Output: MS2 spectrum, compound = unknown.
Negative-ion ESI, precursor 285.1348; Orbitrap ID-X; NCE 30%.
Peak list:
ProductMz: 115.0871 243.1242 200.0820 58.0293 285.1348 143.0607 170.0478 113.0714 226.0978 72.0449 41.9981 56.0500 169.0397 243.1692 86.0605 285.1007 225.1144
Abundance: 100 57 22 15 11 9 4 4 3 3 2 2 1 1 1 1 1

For [M-H]- the neutral molecule weighs 285.1348 + 1.0073 = 286.1421.
5 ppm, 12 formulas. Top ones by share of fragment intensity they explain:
C10H18F4N4O +1.4 ppm, 93%
C8H15FN10O +2.2 ppm, 99%
C15H18N4O2 -3.1 ppm, 100%
Looks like C15H18N4O2 is the answer: fragments fit, -3.1 ppm, RDBE 9.
My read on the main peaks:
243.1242 C13H15N4O-, loss of ketene (C2H2O)
200.0820 C11H10N3O-, loss of C4H7NO
143.0607 C9H7N2-, loss of C6H10N2O2
115.0871 C5H11N2O-, loss of C10H6N2O
58.0293 C2H4NO-, loss of C13H13N3O
Fragment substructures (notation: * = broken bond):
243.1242 *NCCN(C)C(=O)c1ccccc1-c1ncc[nH]1
200.0820 *N(C)C(=O)c1ccccc1-c1ncc[nH]1
143.0607 *c1ccccc1-c1ncc[nH]1
115.0871 *N(C)CCNC(C)=O
Best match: CC(=O)NCCN(C)C(=O)c1ccccc1-c1ncc[nH]1 [C15H18N4O2]
